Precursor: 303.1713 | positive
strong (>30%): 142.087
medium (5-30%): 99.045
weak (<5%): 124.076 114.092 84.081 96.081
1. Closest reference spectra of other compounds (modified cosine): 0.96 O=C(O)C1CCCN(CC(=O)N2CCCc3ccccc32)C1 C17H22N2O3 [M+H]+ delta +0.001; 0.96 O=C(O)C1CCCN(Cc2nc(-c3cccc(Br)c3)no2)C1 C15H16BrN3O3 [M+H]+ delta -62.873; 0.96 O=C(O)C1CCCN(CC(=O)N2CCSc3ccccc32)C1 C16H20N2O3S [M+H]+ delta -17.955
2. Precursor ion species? [M+H]+
3. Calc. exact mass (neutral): 302.1630
4. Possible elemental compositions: C8H24FN6O3P (+2.9 ppm), C17H22N2O3 (+3.2 ppm), C11H24F2N2O5 (-4.3 ppm), C14H26N2O3S (-7.9 ppm); 22 CHNOPSFCl formulas within 10 ppm
5. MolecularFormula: C17H22N2O3
6. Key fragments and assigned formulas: 142.087 C7H12NO2+, 124.076 C7H10NO+, 99.045 C5H7O2+
7. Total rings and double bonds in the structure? 8
8. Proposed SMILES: CC1Cc2ccccc2N1C(=O)CN1CCCC(C(=O)O)C1
9. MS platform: Bruker timsTOF Pro 2
10. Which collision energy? 40 eV
11. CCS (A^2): 174.2
